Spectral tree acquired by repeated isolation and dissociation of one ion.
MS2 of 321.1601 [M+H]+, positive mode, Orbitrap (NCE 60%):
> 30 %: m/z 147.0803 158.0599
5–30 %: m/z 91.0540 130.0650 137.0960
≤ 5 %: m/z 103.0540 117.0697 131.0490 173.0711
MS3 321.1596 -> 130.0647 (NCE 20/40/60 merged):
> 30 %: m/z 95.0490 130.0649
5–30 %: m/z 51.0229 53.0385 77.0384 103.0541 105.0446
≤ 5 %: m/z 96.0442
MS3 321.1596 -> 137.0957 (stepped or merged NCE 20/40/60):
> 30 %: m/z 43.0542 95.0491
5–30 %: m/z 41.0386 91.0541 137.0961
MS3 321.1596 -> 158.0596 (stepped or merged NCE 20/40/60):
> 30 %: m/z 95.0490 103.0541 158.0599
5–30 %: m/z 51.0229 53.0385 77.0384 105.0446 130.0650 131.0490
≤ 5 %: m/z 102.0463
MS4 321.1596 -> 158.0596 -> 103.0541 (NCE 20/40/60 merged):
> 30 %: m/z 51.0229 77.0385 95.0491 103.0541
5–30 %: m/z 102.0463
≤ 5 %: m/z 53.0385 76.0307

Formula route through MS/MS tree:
C20H21N2O2+ -(C11H13NO2)-> C9H8N+
C20H21N2O2+ -(C10H13NO)-> C10H8NO+ -(C2HNO)-> C8H7+
Anyone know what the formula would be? C20H20N2O2. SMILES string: CCCc1ccc(C(=O)NCc2ccc(-c3ccoc3)nc2)cc1.
